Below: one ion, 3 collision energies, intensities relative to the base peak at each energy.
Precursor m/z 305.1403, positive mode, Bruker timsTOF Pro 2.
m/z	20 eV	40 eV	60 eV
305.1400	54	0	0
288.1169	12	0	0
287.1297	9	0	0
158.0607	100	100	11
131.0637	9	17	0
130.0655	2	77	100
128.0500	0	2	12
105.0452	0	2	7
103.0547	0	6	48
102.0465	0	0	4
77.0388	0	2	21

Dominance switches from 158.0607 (C10H8NO+) to 130.0655 (C9H8N+) across the collision energy range.
- The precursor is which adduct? [M+H]+
- Annotated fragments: 158.0607 C10H8NO+; 130.0655 C9H8N+; 128.0500 C9H6N+; 77.0388 C6H5+
- Provide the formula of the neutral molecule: C18H16N4O
- Structure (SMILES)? c1(C(=O)NCc2cn3ccccc3n2)cccc2c1ccn2C
